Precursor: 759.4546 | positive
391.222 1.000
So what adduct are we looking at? [2M+Na]+
Neutral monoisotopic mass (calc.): 368.2325
Predicted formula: C20H28N6O
Which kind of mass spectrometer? Bruker timsTOF Pro 2
CE: stepped 20/40/60 eV
Collision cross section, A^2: 270.5
